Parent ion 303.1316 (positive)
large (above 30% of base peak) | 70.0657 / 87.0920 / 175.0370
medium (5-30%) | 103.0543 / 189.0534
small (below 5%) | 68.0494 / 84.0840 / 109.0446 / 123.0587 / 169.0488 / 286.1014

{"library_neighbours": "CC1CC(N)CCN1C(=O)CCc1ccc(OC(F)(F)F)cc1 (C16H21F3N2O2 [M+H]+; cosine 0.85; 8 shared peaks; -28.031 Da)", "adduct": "[M+H]+", "candidate_formulas": "C9H23N2O7P (+0.1 ppm), C14H17F3N2O2 (+0.4 ppm), C16H21ClF2O (-1.9 ppm), C10H19N6O3P (-4.3 ppm), C13H22ClF3O2 (-5.7 ppm); 38 CHNOPSFCl formulas within 10 ppm", "formula": "C14H17F3N2O2", "precursor_ion": "C14H18F3N2O2+", "fragments": "189.0534 C9H8F3O+; 175.0370 C8H6F3O+; 103.0543 C8H7+; 87.0920 C4H11N2+; 70.0657 C4H8N+", "rdbe": "6", "smiles": "NC1CCN(C(=O)CCc2ccc(OC(F)(F)F)cc2)C1", "instrument": "Bruker timsTOF Pro 2", "collision_energy": "40 eV", "ccs": "164.2"}
